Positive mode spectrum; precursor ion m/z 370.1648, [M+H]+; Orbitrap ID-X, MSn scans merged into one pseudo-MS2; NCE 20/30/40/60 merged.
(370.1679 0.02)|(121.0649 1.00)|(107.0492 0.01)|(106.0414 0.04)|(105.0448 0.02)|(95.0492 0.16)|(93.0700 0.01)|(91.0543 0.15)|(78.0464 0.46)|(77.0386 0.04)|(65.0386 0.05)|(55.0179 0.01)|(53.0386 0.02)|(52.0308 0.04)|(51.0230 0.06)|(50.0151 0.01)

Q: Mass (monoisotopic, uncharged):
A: 369.1576
Q: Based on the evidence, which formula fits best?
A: C21H23NO5
Q: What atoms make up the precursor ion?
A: C21H24NO5+
Q: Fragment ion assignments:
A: 121.0649 C8H9O+; 95.0492 C6H7O+; 91.0543 C7H7+; 78.0464 C6H6+; 51.0230 C4H3+
Q: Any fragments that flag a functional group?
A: 121.0649 = methoxybenzyl, 91.0543 = benzyl/tropylium, 77.0386 = phenyl
Q: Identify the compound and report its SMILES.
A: COc1ccc(CN2CC3c4ccc(OC)cc4OCC3(C(=O)O)C2)cc1
